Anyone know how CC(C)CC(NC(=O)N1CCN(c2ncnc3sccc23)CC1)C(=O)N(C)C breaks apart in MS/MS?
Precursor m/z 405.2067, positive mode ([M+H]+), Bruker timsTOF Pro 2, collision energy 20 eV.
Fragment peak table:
185.1293 Th, 31 | 221.0866 Th, 69 | 247.0656 Th, 66 | 332.1550 Th, 999 | 360.1497 Th, 688 | 405.2070 Th, 55
Collision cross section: 192.1
